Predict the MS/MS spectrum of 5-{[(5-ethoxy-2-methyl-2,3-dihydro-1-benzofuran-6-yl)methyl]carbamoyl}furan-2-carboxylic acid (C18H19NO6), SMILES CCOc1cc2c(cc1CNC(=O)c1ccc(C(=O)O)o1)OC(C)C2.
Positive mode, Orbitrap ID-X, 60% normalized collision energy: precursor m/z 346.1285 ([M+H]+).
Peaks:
79.054 13
91.054 100 C7H7+
93.070 9 C7H9+
103.054 11 C8H7+
105.070 16 C8H9+
107.085 12 C8H11+
117.070 23 C9H9+
119.049 26 C8H7O+
119.085 29 C9H11+
121.065 22 C8H9O+
135.080 23 C9H11O+
137.060 16 C8H9O2+
139.002 18 C6H3O4+
147.080 73 C10H11O+
148.088 16 C10H12O+
163.075 29 C10H11O2+
